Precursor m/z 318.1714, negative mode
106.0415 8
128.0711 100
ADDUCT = [M-H]-
NEUTRAL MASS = 319.1784
CANDIDATE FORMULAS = C18H25NO4 (+1.0 ppm), C13H26ClN5O2 (+3.7 ppm), C8H24ClF2N9 (-7.7 ppm), C14H21N7O2 (+9.4 ppm); 20 CHNOPSFCl formulas within 10 ppm
FORMULA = C18H25NO4
RDBE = 7
SMILES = CC(C)COc1ccc(CC(=O)N2CCC(C)(C(=O)O)C2)cc1
INSTRUMENT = Bruker timsTOF Pro 2
COLLISION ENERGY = 40 eV
CCS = 192.3
